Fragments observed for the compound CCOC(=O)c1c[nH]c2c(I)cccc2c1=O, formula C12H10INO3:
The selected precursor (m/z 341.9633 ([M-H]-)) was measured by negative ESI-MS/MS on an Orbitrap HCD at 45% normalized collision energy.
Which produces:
<masses>269.9423 126.9046 143.0372 313.9328 341.9641 215.0582</masses>
<heights>100 57 28 14 11 9</heights>
<assignment>"C9H5INO-" "I-" "C9H5NO-" "C10H5INO3-" "C12H9INO3-" "C12H9NO3-"</assignment>
